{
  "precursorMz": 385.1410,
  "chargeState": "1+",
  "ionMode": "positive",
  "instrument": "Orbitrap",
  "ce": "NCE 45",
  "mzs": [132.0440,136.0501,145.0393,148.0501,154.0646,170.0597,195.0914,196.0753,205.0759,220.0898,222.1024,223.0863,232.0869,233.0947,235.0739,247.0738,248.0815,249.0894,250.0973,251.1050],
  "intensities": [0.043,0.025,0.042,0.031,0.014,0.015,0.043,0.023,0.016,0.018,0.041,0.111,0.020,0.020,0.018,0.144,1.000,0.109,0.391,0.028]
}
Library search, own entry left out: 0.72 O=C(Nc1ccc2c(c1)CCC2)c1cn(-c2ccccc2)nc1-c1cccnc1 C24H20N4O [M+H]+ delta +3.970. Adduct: [M+H]+. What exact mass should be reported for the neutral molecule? 384.1335. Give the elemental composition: C21H16N6O2. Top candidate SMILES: O=C(Nc1cccc(Cn2nc3ccccn3c2=O)c1)c1ccc2cncn2c1.
